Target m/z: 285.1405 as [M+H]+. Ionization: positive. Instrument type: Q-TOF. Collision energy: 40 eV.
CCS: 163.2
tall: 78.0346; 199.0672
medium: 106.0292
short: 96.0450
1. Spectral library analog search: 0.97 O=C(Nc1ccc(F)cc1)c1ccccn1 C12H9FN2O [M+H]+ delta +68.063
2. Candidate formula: C17H17FN2O
3. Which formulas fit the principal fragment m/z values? 199.0672 C12H8FN2+, 106.0292 C6H4NO+
4. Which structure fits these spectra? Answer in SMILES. c1(C(=O)N(c2ccccc2F)C2CCCC2)ccccn1
5. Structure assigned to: N-cyclopentyl-N-(2-fluorophenyl)pyridine-2-carboxamide
